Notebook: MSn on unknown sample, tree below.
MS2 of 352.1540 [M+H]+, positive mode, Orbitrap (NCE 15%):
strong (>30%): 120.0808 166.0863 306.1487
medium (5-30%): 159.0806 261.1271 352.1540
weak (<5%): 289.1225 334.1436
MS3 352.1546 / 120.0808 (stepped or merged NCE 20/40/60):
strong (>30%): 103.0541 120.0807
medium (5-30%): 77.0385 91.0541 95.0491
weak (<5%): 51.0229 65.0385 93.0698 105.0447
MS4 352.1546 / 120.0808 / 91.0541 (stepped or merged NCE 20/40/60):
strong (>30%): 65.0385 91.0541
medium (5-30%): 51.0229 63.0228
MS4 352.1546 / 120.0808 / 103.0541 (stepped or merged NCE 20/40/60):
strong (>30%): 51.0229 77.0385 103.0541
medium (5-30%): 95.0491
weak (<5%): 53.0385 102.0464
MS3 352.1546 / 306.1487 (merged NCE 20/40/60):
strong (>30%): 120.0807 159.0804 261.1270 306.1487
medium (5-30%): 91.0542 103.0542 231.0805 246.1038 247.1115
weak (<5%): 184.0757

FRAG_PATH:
C21H22NO4+, minus C13H12O4 gives C8H10N+, minus CH3N gives C7H7+
C21H22NO4+, minus C13H12O4 gives C8H10N+, minus H3N gives C8H7+
C21H22NO4+, minus CH2O2 gives C20H20NO2+
- Formula: C21H21NO4
- Deduced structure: Cc1cc2occ(CC(=O)NC(Cc3ccccc3)C(=O)O)c2cc1C
